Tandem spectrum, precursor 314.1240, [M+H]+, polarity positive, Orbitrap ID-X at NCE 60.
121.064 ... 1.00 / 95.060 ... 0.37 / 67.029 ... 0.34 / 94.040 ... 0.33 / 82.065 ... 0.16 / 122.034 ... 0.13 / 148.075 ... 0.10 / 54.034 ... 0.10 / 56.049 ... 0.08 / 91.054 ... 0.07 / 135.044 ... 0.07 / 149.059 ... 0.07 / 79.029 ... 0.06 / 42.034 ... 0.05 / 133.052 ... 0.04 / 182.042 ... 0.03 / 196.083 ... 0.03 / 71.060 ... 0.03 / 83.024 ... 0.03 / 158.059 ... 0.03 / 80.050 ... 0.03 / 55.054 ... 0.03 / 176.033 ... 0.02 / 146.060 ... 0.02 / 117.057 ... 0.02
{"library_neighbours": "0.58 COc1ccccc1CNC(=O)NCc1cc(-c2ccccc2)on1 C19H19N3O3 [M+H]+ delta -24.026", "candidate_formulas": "C11H19F3N3O2P (+0.1 ppm), C12H19ClF3N3O (-0.5 ppm), C9H16N9O2P (+0.8 ppm), C15H15N5O3 (-2.4 ppm); 19 CHNOPSFCl formulas within 5 ppm", "formula": "C15H15N5O3", "fragments": "149.059 C9H9O2+, 135.044 C8H7O2+, 121.064 C8H9O+, 91.054 C7H7+", "rdbe": "11", "smiles": "CCn1nnc2c(=O)n(CC(=O)c3ccc(OC)cc3)cnc21"}
